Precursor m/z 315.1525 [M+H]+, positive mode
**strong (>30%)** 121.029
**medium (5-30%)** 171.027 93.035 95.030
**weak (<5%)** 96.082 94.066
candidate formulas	C15H20F2N2O3 (+3.3 ppm), C20H23ClO (+4.7 ppm), C13H20ClFN6 (+9.6 ppm), C10H19ClN10 (-9.7 ppm); 41 CHNOPSFCl formulas within 10 ppm
formula	C15H20F2N2O3
fragments	171.027 C8H5F2O2+, 96.082 C6H10N+
groups	amide, methoxy, tertiary amine, benzene ring, pyrrolidine
smiles	C1CN(CCOC)CC1NC(=O)c1ccc(OC(F)F)cc1
name	4-(difluoromethoxy)-N-[1-(2-methoxyethyl)pyrrolidin-3-yl]benzamide
instrument	Bruker timsTOF Pro 2
collision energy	60 eV
ccs	174.8
